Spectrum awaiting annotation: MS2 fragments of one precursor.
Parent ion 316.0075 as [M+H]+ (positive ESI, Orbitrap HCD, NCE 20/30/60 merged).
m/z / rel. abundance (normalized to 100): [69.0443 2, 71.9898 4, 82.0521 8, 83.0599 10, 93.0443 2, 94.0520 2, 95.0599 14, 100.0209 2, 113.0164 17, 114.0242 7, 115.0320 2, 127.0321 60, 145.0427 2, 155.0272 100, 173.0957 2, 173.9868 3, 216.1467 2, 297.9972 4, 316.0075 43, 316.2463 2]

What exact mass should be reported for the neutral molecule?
315.0000
Formula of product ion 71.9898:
C2H2NS+
What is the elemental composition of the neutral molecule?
C12H11Cl2N3OS
Functional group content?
amide, thioether, benzene ring, imidazole, aryl chloride
Propose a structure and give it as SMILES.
Cn1ccnc1SCC(=O)Nc1cc(Cl)cc(Cl)c1
Title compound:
N-(3,5-dichlorophenyl)-2-(1-methylimidazol-2-ylthio)acetamide
